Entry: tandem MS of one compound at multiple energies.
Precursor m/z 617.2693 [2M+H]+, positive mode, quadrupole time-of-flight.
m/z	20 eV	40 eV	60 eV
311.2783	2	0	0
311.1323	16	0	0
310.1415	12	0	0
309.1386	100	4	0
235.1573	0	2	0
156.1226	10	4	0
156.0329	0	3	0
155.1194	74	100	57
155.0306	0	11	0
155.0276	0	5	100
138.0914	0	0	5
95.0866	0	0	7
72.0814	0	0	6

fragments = 155.1194 C8H15N2O+, 155.0276 C6H7N2OS+
formula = C14H20N4O2S
smiles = N(C(=O)NCC1CC(=O)N(C2CC2)C1)c1nc(C)c(C)s1
